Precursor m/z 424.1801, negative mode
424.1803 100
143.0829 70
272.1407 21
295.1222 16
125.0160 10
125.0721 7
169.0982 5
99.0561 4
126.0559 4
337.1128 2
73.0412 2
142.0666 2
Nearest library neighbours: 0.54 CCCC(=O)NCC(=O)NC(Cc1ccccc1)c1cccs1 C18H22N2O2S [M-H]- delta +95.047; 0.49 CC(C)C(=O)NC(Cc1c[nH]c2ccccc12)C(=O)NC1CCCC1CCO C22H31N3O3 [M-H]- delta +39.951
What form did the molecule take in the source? [M-H]-
Provide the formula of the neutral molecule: C24H28ClN3O2
Exercise: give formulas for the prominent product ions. 295.1222 C15H20ClN2O2-, 272.1407 C15H18N3O2-, 143.0829 C6H11N2O2-, 125.0721 C6H9N2O-, 125.0160 C7H6Cl-
Which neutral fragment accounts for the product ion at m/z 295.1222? C9H7N
rdbe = 12
Translate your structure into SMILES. CC(Cc1cccc(Cl)c1)NC(=O)C(Cc1c[nH]c2ccccc12)NC(=O)C(C)C
MS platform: Bruker timsTOF Pro 2
Collision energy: 20/40/60 eV combined
CCS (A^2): 202.1
